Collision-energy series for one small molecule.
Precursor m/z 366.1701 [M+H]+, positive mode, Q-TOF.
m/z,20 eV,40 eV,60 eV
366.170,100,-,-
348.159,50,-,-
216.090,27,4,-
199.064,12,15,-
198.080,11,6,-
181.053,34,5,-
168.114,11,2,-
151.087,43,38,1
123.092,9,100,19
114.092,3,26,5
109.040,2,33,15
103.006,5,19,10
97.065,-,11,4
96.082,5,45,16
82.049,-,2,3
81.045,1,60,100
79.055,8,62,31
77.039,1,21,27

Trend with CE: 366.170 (C17H25ClN5O2+) dominant early, 81.045 (C4H5N2+) dominant late.
FORMULA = C17H24ClN5O2
SMILES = CC(C)n1ccc(CC(=O)NC2CC(Cn3cc(Cl)cn3)CC2O)n1
